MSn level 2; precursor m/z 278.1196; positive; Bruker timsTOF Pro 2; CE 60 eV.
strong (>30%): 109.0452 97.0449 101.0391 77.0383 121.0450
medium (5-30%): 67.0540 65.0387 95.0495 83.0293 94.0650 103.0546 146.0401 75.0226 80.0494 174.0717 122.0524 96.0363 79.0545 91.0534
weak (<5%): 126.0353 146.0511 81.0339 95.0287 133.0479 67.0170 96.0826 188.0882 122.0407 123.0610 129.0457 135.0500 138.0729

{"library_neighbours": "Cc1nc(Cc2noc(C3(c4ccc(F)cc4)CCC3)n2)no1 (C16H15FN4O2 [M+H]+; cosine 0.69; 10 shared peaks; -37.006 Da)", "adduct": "[M+H]+", "candidate_formulas": "C8H16FN7OS (+0.8 ppm), C10H20ClN5S (-1.7 ppm), C15H16FNO3 (+3.3 ppm), C18H15NO2 (+7.4 ppm), C10H14F3N5O (-9.8 ppm); 22 CHNOPSFCl formulas within 10 ppm", "formula": "C15H16FNO3", "diagnostic_ions": "109.0452 = fluorobenzyl; 77.0383 = phenyl", "name": "2-(4-fluorophenyl)-3-({spiro[2.2]pentan-1-yl}formamido)propanoic acid", "smiles": "O=C(O)C(CNC(=O)C1CC12CC2)c1ccc(F)cc1"}
